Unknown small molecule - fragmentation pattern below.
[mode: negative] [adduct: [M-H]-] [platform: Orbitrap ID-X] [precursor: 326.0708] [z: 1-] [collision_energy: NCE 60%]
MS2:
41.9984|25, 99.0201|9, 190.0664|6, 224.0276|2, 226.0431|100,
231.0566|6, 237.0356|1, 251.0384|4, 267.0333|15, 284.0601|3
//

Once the [M-H]- adduct is accounted for, M = 326.0708 + 1.0073 = 327.0781 Da.
Of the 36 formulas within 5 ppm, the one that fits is C17H14ClN3O2 (+1.9 ppm, RDBE 12).
Fragments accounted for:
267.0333 C15H8ClN2O-, loss of C2H5NO
226.0431 C14H9ClN-, loss of C3H4N2O2
190.0664 C14H8N-, loss of C3H5ClN2O2
99.0201 C3H3N2O2-, loss of C14H10ClN
41.9984 CNO-, loss of C16H13ClN2O; cyanate
Conclusion: N'-acetyl-5-chloro-3-phenyl-1H-indole-2-carbohydrazide, C17H14ClN3O2, CC(=O)NNC(=O)c1[nH]c2ccc(Cl)cc2c1-c1ccccc1.
